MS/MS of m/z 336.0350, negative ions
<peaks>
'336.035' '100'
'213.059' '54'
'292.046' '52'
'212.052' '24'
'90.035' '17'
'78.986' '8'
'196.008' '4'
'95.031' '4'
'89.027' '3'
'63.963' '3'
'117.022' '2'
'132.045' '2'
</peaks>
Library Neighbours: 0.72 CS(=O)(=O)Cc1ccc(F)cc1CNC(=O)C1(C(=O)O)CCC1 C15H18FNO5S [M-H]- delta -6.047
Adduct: [M-H]-
Neutral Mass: 337.0420
Formula: C15H12FNO5S
Fragments: 292.046 C14H11FNO3S-, 212.052 C13H7FNO-, 90.035 C6H4N-
Smiles: CS(=O)(=O)c1cc(NC(=O)c2cccc(F)c2)cc(C(=O)O)c1
Instrument: Bruker timsTOF Pro 2
Collision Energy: 20/40/60 eV combined
Ccs: 176.9
